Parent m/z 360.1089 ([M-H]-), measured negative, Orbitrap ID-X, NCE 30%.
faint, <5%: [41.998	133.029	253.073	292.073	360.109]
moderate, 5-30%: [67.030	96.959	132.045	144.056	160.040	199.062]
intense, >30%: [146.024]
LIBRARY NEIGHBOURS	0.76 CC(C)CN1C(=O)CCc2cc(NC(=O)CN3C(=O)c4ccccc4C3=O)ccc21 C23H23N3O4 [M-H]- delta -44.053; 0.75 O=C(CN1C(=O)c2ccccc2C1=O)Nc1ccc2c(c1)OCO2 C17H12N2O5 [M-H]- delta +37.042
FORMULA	C19H15N5O3
FRAGMENTS	199.062 C10H7N4O-; 146.024 C8H4NO2-; 67.030 C3H3N2-
DIAGNOSTIC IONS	41.998 = cyanate
GROUPS	amide; imide; benzene ring; pyridine; imidazole
SMILES	O=C(CN1C(=O)c2ccccc2C1=O)NCc1cccnc1-n1ccnc1
